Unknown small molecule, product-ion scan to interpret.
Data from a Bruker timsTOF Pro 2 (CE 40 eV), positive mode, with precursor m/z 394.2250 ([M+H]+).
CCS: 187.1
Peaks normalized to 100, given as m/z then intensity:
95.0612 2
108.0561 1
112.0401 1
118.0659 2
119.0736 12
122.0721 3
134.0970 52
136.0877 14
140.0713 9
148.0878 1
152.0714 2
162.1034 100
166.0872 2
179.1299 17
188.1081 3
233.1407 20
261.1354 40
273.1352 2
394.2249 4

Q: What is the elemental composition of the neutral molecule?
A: C22H27N5O2
Q: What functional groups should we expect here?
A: amide; lactam; aniline nitrogen; benzene ring
Q: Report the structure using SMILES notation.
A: CCc1ccccc1N1CC(C(=O)N2CCCN(c3cccnn3)CC2)CC1=O
